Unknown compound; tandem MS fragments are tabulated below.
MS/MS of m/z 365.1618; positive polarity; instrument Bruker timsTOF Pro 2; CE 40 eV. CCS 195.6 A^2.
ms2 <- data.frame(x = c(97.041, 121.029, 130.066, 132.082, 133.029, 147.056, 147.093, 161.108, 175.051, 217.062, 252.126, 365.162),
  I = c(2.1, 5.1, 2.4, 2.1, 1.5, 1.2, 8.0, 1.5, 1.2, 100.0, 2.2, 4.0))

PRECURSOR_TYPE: [M+H]+. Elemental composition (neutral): C20H20N4O3. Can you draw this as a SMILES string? Cc1nc(COc2ccc(C(=O)N3CCCC3c3ccncc3)cc2)no1.
